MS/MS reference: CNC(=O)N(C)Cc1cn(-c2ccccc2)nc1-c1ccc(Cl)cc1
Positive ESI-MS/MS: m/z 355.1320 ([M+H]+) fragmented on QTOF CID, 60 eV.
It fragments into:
dominant, >30%: [77.039 [C6H5+] 103.055 104.051 117.058 130.066 138.011 155.061 [C10H7N2+] 164.027 231.092 [C16H11N2+]]
intermediate, 5-30%: [91.055 111.001 [C6H4Cl+] 129.058 137.016 149.016 204.082 [C15H10N+] 255.068 [C15H12ClN2+]]
Ion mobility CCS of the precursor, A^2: 189.6
